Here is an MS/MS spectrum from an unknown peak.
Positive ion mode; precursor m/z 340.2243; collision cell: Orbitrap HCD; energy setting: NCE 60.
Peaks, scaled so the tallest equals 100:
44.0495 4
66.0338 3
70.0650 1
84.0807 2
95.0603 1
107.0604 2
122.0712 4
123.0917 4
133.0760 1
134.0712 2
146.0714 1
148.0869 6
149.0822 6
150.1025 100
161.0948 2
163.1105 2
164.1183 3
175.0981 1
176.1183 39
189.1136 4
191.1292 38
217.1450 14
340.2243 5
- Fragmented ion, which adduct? [M+H]+
- Predicted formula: C18H25N7
- What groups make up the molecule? piperazine, pyrrolidine, pyrimidine
- SMILES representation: Cc1ncnc(N2CCN(c3ccnc(N4CCCC4)n3)CC2)c1C
